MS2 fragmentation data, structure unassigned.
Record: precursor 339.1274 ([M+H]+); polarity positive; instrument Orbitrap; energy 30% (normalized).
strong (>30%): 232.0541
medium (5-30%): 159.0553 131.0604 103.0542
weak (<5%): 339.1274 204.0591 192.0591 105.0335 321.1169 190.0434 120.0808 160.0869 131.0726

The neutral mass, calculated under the [M+H]+ assumption, is 339.1274 - 1.0073 = 338.1201 Da.
Searched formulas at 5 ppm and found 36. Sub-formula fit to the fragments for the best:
C18H18N4OS 0.0 ppm, 100%
C10H14N10O4 +0.5 ppm, 100%
C8H22ClF2N6O2P +0.8 ppm, 84%
C17H20ClFN2O2 +1.2 ppm, 92%
C15H19FN4O2S -3.4 ppm, 99%
Both C18H18N4OS and C10H14N10O4 account for the product ions equally. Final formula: C18H18N4OS (0.0 ppm, RDBE 12).
Fragments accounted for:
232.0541 C11H10N3OS+, loss of C7H9N
204.0591 C10H10N3S+, loss of C8H9NO
192.0591 C9H10N3S+, loss of C9H9NO
105.0335 C7H5O+, loss of C11H14N4S
Structure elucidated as Cc1ccc(NC(=O)CSc2nnc(-c3ccccc3)n2C)cc1; its formula is C18H18N4OS.
